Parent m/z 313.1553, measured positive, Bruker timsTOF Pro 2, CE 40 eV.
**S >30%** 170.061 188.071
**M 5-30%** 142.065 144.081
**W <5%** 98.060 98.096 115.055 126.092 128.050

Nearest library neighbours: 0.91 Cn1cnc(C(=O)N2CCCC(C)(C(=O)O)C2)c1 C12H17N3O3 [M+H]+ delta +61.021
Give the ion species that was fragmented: [M+H]+
Q: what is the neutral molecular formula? C18H20N2O3
Predicted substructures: ester; lactam; benzene ring; pyridine
Structure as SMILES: CCN1CC(COC(=O)c2ccc3nc(C)ccc3c2)CC1=O
